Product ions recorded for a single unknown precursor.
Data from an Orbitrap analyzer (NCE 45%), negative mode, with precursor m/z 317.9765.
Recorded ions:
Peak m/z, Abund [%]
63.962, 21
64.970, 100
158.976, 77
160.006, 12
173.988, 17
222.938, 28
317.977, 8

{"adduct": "[M-H]-", "formula": "C12H11Cl2NO3S", "groups": "sulfonamide; benzene ring; furan; aryl chloride", "smiles": "Cc1cc(Cl)c(Cl)cc1S(=O)(=O)NCc1ccco1"}
